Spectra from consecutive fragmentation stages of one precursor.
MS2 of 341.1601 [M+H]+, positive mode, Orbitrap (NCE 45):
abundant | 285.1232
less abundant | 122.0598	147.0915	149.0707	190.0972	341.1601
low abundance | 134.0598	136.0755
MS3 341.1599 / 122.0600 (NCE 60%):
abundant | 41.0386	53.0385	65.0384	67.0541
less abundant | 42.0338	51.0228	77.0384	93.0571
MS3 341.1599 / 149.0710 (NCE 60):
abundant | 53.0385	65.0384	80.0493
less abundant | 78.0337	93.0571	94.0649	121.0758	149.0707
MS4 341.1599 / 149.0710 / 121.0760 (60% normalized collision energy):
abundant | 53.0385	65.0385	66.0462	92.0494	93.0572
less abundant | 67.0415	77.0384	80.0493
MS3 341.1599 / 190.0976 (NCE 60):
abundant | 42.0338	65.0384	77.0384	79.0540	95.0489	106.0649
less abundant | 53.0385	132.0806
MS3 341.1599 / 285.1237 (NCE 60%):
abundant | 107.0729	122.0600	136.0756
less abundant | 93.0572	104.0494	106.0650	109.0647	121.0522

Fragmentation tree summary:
C18H21N4O3+, minus C11H13N3O2 gives C7H8NO+
C18H21N4O3+, minus C10H12N2O2 gives C8H9N2O+, minus CO gives C7H9N2+
C18H21N4O3+, minus C8H9NO2 gives C10H12N3O+
C18H21N4O3+, minus C2H4N2 gives C16H17N2O3+
Question: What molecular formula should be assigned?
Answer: C18H20N4O3
Question: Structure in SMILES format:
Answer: COc1ccc(NC(=O)Cn2c(C)cc(-c3nnc(C)o3)c2C)cc1
